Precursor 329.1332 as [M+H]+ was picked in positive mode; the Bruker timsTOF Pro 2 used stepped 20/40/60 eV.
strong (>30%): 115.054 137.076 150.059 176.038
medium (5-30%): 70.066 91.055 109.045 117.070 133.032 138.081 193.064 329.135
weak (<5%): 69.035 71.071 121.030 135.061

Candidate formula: C15H21FN2O3S. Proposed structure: Cc1ccc(C(C)NC(=O)N2CCC(S(C)(=O)=O)C2)cc1F.
